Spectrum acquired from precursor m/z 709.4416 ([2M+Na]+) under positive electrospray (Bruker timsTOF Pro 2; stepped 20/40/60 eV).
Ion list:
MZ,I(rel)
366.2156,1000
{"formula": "C20H29N3O2", "fragments": "366.2156 C20H29N3NaO2+", "smiles": "CC(C)(C(=O)Nc1cccc(C2CCCC(=O)N2)c1)N1CCCCC1"}
